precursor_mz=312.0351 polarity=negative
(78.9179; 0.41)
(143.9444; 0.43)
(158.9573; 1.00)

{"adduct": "[M-H]-", "formula": "C12H16BrN3O2", "precursor_ion": "C12H15BrN3O2-", "fragments": "158.9573 C4H4BrN2-, 143.9444 C4H3BrN-, 78.9179 Br-", "smiles": "Cc1n[nH]c(C(=O)N2CCOC3CCCC32)c1Br", "instrument": "Bruker timsTOF Pro 2", "collision_energy": "40 eV", "ccs": "174.5"}
